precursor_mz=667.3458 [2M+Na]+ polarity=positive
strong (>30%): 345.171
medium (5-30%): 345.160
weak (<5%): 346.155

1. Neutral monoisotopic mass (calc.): 322.1794
2. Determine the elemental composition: C19H22N4O
3. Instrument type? Bruker timsTOF Pro 2
4. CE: 20 eV
5. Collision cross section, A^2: 261.0
